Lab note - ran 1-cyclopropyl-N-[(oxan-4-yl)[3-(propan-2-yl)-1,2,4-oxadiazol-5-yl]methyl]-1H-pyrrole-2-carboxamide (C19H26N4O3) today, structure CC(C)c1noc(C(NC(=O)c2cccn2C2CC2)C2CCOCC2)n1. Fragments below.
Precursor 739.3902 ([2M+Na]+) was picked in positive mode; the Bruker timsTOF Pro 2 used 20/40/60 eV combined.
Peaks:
149.0600 ... 11.2
177.0917 ... 6.6
381.1903 ... 100.0 C19H26N4NaO3+
